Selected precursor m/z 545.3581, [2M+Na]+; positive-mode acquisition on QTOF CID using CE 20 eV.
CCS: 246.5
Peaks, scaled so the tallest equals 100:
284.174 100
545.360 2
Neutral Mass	261.1841
Formula	C15H23N3O
